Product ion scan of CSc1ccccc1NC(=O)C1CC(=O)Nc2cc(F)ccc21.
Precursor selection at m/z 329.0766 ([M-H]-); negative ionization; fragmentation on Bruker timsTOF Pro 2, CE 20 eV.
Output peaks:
<pre>
138.0374 | 3
146.0406 | 6
162.0362 | 10
164.0513 | 99
190.0308 | 18
285.0865 | 4
329.0775 | 100
</pre>
